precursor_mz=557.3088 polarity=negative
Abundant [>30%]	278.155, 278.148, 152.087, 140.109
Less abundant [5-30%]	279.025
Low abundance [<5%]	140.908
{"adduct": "[2M-H]-", "formula": "C14H21N3O3", "fragments": "140.109 C8H14NO-", "smiles": "Cn1cc(CCC(=O)NC2CCC(C(=O)O)CC2)cn1", "instrument": "Bruker timsTOF Pro 2", "collision_energy": "stepped 20/40/60 eV", "ccs": "257.0"}
